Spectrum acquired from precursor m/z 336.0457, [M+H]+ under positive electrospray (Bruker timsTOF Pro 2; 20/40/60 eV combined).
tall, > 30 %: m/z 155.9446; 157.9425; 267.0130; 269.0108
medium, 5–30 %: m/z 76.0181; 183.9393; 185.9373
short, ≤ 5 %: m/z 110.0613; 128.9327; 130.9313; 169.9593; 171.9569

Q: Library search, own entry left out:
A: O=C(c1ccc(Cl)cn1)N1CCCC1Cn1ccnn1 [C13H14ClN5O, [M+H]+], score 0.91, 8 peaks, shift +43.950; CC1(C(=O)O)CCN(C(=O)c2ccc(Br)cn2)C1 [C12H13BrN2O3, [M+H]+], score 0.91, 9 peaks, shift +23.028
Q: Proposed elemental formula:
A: C13H14BrN5O
Q: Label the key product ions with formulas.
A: 267.0130 C11H12BrN2O+; 183.9393 C6H3BrNO+; 155.9446 C5H3BrN+; 76.0181 C5H2N+
Q: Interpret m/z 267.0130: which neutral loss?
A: C2H3N3
Q: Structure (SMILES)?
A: O=C(c1ccc(Br)cn1)N1CCCC1Cn1ccnn1
